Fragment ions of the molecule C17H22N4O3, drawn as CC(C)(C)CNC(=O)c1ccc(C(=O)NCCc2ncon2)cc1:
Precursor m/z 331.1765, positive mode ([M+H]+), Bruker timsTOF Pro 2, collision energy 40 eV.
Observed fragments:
|m/z|Intensität|
|---|---|
|103.0180|7|
|104.0255|5|
|105.0333|6|
|105.0576|7|
|106.0649|4|
|120.0445|3|
|132.0212|2|
|133.0525|4|
|134.0604|14|
|148.0395|16|
|162.0555|4|
|175.0994|3|
|190.1234|3|
|218.1181|100|
CCS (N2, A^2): 192.2
